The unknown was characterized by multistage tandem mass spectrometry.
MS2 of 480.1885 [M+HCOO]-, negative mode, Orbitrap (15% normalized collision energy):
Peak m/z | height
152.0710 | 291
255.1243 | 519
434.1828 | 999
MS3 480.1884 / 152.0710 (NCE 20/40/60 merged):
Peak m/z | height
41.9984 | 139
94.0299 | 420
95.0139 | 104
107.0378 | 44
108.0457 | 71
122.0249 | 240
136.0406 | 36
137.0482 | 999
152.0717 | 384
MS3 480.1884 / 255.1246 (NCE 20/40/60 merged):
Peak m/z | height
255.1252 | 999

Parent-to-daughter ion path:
C24H26N5O6-, minus C16H16N4O4 gives C8H10NO2-
C24H26N5O6-, minus C10H11NO5 gives C14H15N4O-
Anyone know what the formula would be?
C23H25N5O4
Compound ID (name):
3-(3,5-DIMETHOXYPHENYL)-1-{3-[6-(MORPHOLIN-4-YL)PYRIDAZIN-3-YL]PHENYL}UREA
Inferred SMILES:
COc1cc(NC(=O)Nc2cccc(-c3ccc(N4CCOCC4)nn3)c2)cc(OC)c1
